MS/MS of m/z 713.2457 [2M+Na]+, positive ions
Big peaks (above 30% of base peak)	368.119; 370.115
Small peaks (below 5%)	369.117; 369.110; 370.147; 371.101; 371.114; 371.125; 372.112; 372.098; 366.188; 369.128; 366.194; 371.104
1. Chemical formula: C15H24ClN3O2S
2. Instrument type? Bruker timsTOF Pro 2
3. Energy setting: 40 eV
4. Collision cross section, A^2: 265.5
